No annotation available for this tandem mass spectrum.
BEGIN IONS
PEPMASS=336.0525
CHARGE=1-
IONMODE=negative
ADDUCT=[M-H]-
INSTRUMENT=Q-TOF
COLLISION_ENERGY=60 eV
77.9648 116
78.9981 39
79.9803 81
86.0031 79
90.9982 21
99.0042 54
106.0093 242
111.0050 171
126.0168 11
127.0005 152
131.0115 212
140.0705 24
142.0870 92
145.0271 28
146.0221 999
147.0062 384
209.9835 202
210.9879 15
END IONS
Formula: C13H14F3NO4S
Smiles: C1CC(C(=O)O)CCC1NS(=O)(=O)c1cc(F)c(F)c(F)c1
